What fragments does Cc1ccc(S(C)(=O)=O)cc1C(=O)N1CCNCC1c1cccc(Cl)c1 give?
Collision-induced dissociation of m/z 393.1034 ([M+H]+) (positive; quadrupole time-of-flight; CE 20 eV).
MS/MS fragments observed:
m=240.070 h=100 | m=393.105 h=82 | m=197.028 h=20 | m=376.079 h=16 | m=350.063 h=4 | m=375.094 h=4 | m=180.059 h=3 | m=154.043 h=2
